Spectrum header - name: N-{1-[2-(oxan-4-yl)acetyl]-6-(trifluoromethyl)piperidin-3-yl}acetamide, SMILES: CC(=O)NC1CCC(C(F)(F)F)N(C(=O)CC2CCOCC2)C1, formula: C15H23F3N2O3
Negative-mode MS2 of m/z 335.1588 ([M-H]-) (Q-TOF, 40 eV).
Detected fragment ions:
169.0782,100 (C8H10FN2O-) | 139.0869,86 (C7H11N2O-) | 253.1360,58 (C13H18FN2O2-) |
125.0602,40 (C7H9O2-) | 107.0616,30 (C6H7N2-) | 209.0907,25 (C8H12F3N2O-) |
68.9958,20 (CF3-) | 233.1298,19 (C13H17N2O2-) | 189.0859,11 |
149.0711,11 (C8H9N2O-) | 275.1426,11 (C15H19N2O3-) | 142.0862,9 (C7H12NO2-) |
273.1419,9 (C13H19F2N2O2-) | 295.1443,8 (C15H20FN2O3-) | 127.0663,6 |
216.1030,4 | 84.0447,3 (C4H6NO-) | 122.0610,3 (C7H8NO-) |
275.1342,3 | 108.0442,3 (C6H6NO-)
Ion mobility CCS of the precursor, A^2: 171.7
